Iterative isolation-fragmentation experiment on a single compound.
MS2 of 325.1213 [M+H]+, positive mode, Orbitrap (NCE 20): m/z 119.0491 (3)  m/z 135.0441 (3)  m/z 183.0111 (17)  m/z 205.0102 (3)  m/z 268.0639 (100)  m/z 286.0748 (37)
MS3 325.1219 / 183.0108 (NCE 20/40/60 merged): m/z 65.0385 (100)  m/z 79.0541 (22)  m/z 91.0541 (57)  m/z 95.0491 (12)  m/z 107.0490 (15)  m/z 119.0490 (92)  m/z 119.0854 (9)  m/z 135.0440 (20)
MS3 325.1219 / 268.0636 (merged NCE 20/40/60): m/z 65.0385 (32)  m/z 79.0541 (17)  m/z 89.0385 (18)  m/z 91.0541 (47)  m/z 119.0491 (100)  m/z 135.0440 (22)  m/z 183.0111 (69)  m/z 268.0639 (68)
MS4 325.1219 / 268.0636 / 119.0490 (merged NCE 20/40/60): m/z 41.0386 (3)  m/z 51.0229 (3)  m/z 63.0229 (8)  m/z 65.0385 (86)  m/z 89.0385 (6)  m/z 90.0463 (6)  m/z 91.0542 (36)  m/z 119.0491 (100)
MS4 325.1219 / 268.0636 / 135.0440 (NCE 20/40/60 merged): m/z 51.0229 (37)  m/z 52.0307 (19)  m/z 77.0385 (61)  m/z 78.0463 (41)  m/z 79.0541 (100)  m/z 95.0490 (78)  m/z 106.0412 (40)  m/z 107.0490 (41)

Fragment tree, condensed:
C15H21N2O4S+, minus C7H14N2O gives C8H7O3S+
C15H21N2O4S+, minus C3H7N gives C12H14NO4S+, minus C4H7NO3S gives C8H7O+
{"formula": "C15H20N2O4S", "smiles": "Cc1ccc(S(=O)(=O)N2CCOCC2)cc1C(=O)NC1CC1"}
